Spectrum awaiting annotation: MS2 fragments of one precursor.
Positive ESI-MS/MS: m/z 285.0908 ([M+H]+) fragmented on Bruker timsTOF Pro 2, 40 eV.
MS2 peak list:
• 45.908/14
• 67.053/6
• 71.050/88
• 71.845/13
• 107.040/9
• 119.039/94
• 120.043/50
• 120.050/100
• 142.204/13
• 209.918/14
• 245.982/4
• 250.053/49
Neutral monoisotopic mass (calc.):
284.0831
Fragment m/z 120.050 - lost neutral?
C8H7NO3
Anyone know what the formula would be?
C12H16N2O4S
Annotated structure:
c1cc(NS(=O)(=O)CC2CCCO2)ccc1C(N)=O
